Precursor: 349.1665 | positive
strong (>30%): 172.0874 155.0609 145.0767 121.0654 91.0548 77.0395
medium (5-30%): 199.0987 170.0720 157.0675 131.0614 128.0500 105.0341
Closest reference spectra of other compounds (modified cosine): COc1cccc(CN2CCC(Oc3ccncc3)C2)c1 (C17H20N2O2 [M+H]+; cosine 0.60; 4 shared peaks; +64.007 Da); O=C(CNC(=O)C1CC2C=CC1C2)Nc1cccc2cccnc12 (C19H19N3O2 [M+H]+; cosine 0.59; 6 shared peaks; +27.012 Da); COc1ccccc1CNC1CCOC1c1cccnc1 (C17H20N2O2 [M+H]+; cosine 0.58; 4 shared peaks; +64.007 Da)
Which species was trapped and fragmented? [M+H]+
Molecule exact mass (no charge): 348.1586
Chemical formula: C20H20N4O2
Which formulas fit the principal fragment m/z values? 155.0609 C10H7N2+, 121.0654 C8H9O+, 91.0548 C7H7+
What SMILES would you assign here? COC(C(=O)N1CCc2nc[nH]c2C1c1cccnc1)c1ccccc1
Instrument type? Bruker timsTOF Pro 2
Which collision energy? 60 eV
Collision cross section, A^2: 182.2
